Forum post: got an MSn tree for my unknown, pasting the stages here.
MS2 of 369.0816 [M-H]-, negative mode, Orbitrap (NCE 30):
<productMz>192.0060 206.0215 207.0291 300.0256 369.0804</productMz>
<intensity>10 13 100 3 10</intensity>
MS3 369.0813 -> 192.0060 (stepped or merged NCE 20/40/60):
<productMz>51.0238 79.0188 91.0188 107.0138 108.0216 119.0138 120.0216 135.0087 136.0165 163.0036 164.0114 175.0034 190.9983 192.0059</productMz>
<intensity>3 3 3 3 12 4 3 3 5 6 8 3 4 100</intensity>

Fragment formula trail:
C16H17O10- -(C7H13O5)-> C9H4O5-
1. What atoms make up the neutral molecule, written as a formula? C16H18O10
2. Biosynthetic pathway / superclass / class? Shikimates and Phenylpropanoids; Coumarins
3. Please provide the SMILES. COc1cc2ccc(=O)oc2c(OC2OC(CO)C(O)C(O)C2O)c1O
4. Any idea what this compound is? Fraxin
